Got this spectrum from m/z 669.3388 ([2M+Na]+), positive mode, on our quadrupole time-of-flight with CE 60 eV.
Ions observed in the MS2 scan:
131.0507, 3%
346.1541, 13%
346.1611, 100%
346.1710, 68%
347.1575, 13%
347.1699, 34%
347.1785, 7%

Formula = C18H21N5O
Groups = amide, benzene ring, imidazole, pyrazole
Name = 4-(3,5-dimethyl-1H-pyrazol-1-yl)-N-methyl-N-[(1-methyl-1H-imidazol-2-yl)methyl]benzamide
Smiles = Cc1cc(C)n(-c2ccc(C(=O)N(C)Cc3nccn3C)cc2)n1
